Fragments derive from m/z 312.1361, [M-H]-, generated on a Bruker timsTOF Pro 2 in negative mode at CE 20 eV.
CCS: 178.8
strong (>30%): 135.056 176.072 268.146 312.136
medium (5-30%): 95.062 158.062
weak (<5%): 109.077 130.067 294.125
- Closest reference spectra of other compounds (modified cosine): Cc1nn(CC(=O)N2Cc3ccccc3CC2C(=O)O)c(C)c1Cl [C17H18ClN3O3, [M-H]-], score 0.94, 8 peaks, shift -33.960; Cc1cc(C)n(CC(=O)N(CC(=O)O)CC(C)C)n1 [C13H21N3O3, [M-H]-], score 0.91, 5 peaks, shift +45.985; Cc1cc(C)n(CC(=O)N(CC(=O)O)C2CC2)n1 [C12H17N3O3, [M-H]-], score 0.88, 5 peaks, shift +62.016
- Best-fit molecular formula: C17H19N3O3
- Annotated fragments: 268.146 C16H18N3O-; 176.072 C10H10NO2-; 158.062 C10H8NO-; 135.056 C7H7N2O-; 130.067 C9H8N-; 95.062 C5H7N2-
- Name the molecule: 2-[2-(3,5-dimethyl-1H-pyrazol-1-yl)acetyl]-1,2,3,4-tetrahydroisoquinoline-3-carboxylic acid
- Predicted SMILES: Cc1cc(C)n(CC(=O)N2Cc3ccccc3CC2C(=O)O)n1
